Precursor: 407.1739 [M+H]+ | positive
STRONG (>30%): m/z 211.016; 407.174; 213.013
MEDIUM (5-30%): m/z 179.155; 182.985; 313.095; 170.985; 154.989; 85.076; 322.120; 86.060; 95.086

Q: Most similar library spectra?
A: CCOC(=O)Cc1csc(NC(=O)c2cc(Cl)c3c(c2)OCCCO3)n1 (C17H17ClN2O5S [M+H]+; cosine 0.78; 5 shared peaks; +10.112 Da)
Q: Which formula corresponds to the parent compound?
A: C21H27ClN2O4
Q: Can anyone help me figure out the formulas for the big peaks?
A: 313.095 C14H18ClN2O4+, 211.016 C10H8ClO3+, 182.985 C8H4ClO3+, 179.155 C11H19N2+, 170.985 C7H4ClO3+
Q: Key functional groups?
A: amide; benzene ring; piperazine; aryl chloride
Q: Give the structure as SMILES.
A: CC(=O)N1CCN(C(=O)c2cc(Cl)c3c(c2)OCCCO3)CC12CCCCC2
Q: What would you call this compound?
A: 1-[4-(9-chloro-3,4-dihydro-2H-1,5-benzodioxepine-7-carbonyl)-1,4-diazaspiro[5.5]undecan-1-yl]ethan-1-one
Q: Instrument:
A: Bruker timsTOF Pro 2
Q: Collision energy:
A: stepped 20/40/60 eV
Q: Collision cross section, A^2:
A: 197.4
